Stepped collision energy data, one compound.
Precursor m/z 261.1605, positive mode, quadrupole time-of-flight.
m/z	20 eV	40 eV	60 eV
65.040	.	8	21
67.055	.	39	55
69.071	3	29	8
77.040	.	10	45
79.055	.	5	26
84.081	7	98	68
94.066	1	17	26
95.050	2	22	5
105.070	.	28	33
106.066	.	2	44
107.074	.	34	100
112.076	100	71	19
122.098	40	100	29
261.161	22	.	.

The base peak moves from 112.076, C6H10NO+, at the lowest energy to 107.074, C7H9N+, at the highest.
adduct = [M+H]+
formula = C15H20N2O2
smiles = c1(NC(=O)C2CCCCC(=O)N2)ccc(C)cc1C
name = N-(2,4-dimethylphenyl)-7-oxoazepane-2-carboxamide
